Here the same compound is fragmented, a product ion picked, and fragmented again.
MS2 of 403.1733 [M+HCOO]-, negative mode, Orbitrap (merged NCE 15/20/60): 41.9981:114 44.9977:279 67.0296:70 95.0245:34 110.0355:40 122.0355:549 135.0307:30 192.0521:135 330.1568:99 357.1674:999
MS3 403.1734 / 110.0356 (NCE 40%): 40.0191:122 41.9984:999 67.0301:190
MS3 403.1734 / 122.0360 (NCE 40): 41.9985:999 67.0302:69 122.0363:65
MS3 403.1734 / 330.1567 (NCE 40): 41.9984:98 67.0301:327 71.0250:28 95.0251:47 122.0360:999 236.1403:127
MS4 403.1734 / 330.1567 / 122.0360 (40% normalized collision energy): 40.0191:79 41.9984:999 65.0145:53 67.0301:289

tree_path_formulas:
C18H23N6O5-, minus C2H3NO2 gives C16H20N5O3-
Question: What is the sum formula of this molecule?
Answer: C17H22N6O3
Question: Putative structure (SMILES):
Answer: O=C(Cn1ncn2nccc2c1=O)NC1CC(=O)N(C2CCCCC2)C1
Question: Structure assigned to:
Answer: N-(1-cyclohexyl-5-oxopyrrolidin-3-yl)-2-{4-oxo-4H,5H-pyrazolo[1,5-d][1,2,4]triazin-5-yl}acetamide
